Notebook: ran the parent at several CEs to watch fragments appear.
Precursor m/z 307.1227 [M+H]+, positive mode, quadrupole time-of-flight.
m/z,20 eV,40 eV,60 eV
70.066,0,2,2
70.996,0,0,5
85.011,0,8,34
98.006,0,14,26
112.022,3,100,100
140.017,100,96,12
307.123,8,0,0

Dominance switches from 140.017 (C6H6NOS+) to 112.022 (C5H6NS+) across the collision energy range.
Question: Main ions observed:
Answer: 140.017 C6H6NOS+; 112.022 C5H6NS+; 98.006 C4H4NS+
Question: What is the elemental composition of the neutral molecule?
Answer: C14H18N4O2S
Question: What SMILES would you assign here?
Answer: c1scnc1CCC(=O)N1CCCC1c1noc(CC)n1
